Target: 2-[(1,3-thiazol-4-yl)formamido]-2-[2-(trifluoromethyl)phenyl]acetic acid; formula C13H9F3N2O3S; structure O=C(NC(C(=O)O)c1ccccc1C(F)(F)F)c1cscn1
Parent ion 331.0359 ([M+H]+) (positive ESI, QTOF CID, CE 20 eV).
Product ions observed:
large (> 30 %) | 111.986	285.031
medium (5–30 %) | 243.023	287.027
small (≤ 5 %) | 174.053	331.036
